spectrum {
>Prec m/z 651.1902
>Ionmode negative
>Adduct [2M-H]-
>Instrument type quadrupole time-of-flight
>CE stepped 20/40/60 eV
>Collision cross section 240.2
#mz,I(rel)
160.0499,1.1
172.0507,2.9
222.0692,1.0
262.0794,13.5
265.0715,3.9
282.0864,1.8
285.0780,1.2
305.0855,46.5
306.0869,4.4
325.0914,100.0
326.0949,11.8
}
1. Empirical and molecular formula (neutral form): C14H13F3N4O2
2. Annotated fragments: 325.0914 C14H12F3N4O2-, 305.0855 C14H11F2N4O2-, 262.0794 C13H10F2N3O-
3. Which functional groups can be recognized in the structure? amide, benzene ring, pyrrolidine, imidazole, trifluoromethyl
4. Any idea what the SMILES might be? NC(=O)C1CN(C(=O)c2ccc3[nH]cnc3c2)CC1C(F)(F)F
